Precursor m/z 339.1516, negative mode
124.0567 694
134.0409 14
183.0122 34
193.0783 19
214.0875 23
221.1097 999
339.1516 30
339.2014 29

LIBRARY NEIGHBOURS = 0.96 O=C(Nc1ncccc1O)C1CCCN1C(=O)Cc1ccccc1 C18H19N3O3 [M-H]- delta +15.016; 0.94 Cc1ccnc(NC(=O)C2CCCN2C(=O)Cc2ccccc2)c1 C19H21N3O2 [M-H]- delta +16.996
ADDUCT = [M-H]-
FORMULA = C20H21FN2O2
FRAGMENTS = 221.1097 C12H14FN2O-; 124.0567 C7H7FN-
SMILES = Cc1ccc(F)cc1NC(=O)C1CCCN1C(=O)Cc1ccccc1
INSTRUMENT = Orbitrap ID-X
COLLISION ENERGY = merged NCE 20/30/45/60
